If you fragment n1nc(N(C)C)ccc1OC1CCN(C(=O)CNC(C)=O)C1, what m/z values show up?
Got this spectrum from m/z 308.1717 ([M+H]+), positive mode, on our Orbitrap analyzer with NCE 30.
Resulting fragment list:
70.065 100 C4H8N+
100.039 4 C4H6NO2+
127.086 8 C6H11N2O+
140.082 67 C6H10N3O+
169.097 2 C8H13N2O2+
180.113 6 C9H14N3O+
192.113 12 C10H14N3O+
209.140 8 C10H17N4O+
266.161 3 C12H20N5O2+
308.172 4 C14H22N5O3+
